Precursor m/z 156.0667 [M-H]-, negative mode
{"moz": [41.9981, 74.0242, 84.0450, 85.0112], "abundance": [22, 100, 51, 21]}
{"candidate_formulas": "C7H11NO3 (+0.5 ppm)", "formula": "C7H11NO3", "fragments": "84.0450 C4H6NO-; 74.0242 C2H4NO2-; 41.9981 CNO-", "smiles": "O=C(O)CNC(=O)C1CCC1", "instrument": "Orbitrap ID-X", "collision_energy": "60% (normalized)"}
